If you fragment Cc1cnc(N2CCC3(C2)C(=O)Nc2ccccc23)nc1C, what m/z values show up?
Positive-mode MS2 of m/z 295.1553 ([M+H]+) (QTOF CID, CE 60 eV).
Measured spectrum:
medium (5 to 30%): [80.0502	140.0501	160.0760	77.0393	130.0652	91.0548	144.0814	104.0499]
large (over 30%): [117.0578	115.0547	132.0449	136.0874	132.0813	107.0610	142.0655]
